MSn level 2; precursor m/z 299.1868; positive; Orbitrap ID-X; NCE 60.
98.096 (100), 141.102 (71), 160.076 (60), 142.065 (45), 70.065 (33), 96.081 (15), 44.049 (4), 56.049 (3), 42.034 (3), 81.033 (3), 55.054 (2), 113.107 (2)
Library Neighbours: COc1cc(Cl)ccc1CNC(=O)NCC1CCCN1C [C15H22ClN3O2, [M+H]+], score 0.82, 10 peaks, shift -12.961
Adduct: [M+H]+
Neutral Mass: 298.1794
Formula: C17H22N4O
Precursor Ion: C17H23N4O+
Fragments: 142.065 C10H8N+, 141.102 C7H13N2O+, 98.096 C6H12N+, 96.081 C6H10N+, 70.065 C4H8N+, 56.049 C3H6N+, 44.049 C2H6N+
Diagnostic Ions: 70.065 = pyrrolinium (proline/pyrrolidine immonium)
Rdbe: 9
Smiles: CN1CCCC1CNC(=O)NCc1cccc2cccnc12
